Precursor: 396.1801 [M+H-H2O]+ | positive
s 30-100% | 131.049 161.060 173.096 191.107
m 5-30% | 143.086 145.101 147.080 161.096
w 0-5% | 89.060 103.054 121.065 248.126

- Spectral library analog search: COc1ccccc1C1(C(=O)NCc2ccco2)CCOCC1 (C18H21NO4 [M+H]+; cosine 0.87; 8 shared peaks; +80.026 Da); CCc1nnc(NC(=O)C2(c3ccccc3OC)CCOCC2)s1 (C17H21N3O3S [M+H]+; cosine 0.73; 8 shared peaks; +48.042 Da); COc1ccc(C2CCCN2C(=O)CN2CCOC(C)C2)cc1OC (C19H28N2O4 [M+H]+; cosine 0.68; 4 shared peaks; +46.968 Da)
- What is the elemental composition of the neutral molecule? C23H27NO6
- Annotated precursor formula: C23H26NO5+
- What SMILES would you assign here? COc1ccccc1C1(C(=O)NCCC(O)c2ccc3c(c2)OCO3)CCOCC1
- MS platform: Orbitrap ID-X
- Energy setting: NCE 30
